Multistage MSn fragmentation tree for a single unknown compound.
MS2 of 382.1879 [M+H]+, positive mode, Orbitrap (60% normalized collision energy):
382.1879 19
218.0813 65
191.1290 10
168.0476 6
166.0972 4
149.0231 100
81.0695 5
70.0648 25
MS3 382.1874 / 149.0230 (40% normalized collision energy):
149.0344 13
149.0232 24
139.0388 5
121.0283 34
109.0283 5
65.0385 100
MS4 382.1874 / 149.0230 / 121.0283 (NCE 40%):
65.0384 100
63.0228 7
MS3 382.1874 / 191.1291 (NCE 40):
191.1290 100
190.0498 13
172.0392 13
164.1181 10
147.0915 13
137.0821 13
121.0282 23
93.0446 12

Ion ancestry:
C20H24N5O3+, minus C12H19N5 gives C8H5O3+, minus CO gives C7H5O2+
C20H24N5O3+, minus C10H9NO3 gives C10H15N4+
Based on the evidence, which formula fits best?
C20H23N5O3
Output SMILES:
CCC1CN2C=NC(N3CCN(C(=O)c4ccc5c(c4)OCO5)CC3)=CC2=N1
